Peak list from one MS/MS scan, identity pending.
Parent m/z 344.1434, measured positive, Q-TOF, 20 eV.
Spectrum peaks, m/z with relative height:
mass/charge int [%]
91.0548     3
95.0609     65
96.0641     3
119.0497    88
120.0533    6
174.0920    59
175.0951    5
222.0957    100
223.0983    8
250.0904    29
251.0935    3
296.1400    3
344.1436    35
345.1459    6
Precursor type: [M+H]+. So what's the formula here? C18H21N3O2S. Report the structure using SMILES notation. CSCCC(NC(=O)c1cccc(C)c1)C(=O)Nc1cccnc1.
